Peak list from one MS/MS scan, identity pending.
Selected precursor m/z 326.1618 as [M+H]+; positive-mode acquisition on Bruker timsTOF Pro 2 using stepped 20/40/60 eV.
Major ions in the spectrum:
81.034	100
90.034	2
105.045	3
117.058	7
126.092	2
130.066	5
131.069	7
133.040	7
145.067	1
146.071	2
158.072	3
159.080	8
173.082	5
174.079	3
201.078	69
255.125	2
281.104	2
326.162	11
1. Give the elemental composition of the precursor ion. C17H20N5O2+
2. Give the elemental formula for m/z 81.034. C5H5O+
3. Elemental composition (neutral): C17H19N5O2
4. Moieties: urea, pyridine, furan, pyrazole
5. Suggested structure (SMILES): C(NC(=O)N(CC)Cc1ccco1)c1ccnc(-n2cccn2)c1
